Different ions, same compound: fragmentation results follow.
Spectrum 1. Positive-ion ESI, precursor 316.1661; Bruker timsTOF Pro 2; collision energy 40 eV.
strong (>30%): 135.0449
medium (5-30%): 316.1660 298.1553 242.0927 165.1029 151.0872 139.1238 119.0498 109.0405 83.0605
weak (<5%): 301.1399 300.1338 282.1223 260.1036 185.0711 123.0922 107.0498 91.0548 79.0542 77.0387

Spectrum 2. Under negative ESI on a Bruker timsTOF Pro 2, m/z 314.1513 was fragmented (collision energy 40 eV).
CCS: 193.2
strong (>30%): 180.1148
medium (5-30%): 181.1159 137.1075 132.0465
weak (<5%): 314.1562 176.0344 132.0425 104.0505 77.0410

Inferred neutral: 315.1588 from 316.1661 as [M+H]+; 315.1586 from 314.1513 as [M-H]-
formula: C17H21N3O3
fragments: from the [M-H]- precursor, 180.1148 C9H14N3O-, 137.1075 C8H13N2-, 132.0465 C8H6NO-
smiles: CC(C)(C)c1cc(C(=O)NCc2cccc(C(=O)O)c2)n(C)n1
name: 3-{[(3-tert-butyl-1-methyl-1H-pyrazol-5-yl)formamido]methyl}benzoic acid
